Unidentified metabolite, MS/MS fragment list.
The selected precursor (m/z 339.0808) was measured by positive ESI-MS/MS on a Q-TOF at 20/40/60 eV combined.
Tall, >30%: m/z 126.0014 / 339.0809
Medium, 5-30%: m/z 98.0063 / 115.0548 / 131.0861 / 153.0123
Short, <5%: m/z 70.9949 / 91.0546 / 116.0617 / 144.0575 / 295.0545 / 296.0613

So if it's [M+H]+, the molecule itself is 339.0808 - 1.0073 = 338.0735 Da.
Of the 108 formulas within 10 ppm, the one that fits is C18H14N2O3S (+3.0 ppm, RDBE 13).
Peak-by-peak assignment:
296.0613 C16H12N2O2S+, loss of C2H3O
295.0545 C16H11N2O2S+, loss of C2H4O
153.0123 C6H5N2OS+, loss of C12H10O2
144.0575 C10H8O+, loss of C8H7N2O2S
131.0861 C10H11+, loss of C8H4N2O3S
Formula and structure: C18H14N2O3S; CC(C)c1cc(=O)oc2cc(Oc3ncnc4ccsc34)ccc12
